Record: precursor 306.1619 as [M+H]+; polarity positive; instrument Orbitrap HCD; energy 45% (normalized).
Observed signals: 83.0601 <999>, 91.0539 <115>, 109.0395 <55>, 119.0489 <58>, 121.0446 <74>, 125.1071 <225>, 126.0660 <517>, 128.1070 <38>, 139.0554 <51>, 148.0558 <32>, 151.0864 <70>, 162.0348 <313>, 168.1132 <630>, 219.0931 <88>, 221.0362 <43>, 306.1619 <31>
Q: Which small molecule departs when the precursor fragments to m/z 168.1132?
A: C8H7FO
Q: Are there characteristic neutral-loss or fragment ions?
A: 91.0539 = benzyl/tropylium
Q: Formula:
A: C16H20FN3O2
Q: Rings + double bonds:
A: 8
Q: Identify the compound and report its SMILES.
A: CC(C)c1cc(C(=O)NC(CO)c2ccc(F)cc2)n(C)n1
